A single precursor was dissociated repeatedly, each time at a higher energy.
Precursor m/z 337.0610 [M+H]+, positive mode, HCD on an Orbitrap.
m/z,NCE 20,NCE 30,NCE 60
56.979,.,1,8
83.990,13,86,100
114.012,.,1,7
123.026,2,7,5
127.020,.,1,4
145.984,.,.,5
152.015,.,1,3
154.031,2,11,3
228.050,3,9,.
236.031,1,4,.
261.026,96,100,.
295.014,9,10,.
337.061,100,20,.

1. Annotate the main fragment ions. 295.014 C11H11N4S3+, 261.026 C11H9N4S2+, 154.031 C5H6N4S+
2. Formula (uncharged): C14H16N4S3
3. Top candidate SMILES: CC(C)SCc1nnc2sc(CSc3ccccc3)nn12
